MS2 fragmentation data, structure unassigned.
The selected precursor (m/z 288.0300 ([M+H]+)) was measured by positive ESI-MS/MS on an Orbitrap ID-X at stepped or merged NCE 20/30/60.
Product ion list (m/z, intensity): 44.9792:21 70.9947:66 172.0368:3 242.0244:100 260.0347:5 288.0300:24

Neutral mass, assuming [M+H]+: 288.0300 - 1.0073 = 287.0227 Da.
formula_candidates=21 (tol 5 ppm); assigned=C12H8F3NO2S; error=-0.2 ppm; rdbe=8
Fragments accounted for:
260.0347 C11H9F3NOS+, loss of carbon monoxide (CO)
242.0244 C11H7F3NS+, loss of formic acid (or H2O + CO) (CH2O2)
Each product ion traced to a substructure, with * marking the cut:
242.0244 *Cc1csc(-c2cccc(C(F)(F)F)c2)n1
These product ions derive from O=C(O)Cc1csc(-c2cccc(C(F)(F)F)c2)n1, molecular formula C12H8F3NO2S.
